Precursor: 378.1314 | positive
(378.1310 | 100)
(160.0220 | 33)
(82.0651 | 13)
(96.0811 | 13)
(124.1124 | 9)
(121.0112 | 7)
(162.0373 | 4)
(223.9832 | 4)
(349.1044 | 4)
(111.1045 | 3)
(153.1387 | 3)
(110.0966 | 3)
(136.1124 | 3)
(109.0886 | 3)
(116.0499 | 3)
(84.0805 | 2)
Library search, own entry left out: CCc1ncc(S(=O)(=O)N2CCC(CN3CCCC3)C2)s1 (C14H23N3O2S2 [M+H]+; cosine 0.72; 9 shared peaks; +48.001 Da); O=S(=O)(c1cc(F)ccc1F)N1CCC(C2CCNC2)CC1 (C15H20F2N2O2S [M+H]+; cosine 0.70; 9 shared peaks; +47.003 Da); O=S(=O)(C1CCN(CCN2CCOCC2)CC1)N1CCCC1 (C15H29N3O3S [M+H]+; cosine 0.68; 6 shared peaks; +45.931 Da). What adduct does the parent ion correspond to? [M+H]+. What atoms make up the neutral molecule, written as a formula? C18H23N3O2S2. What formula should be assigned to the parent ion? C18H24N3O2S2+. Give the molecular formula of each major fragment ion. 162.0373 C9H8NS+, 160.0220 C9H6NS+, 124.1124 C8H14N+, 96.0811 C6H10N+, 82.0651 C5H8N+. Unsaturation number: 9. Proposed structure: O=S(=O)(c1csc(-c2ccccc2)n1)N1CCC(C2CCNC2)CC1. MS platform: Bruker timsTOF Pro 2. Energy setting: 20/40/60 eV combined. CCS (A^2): 189.6.
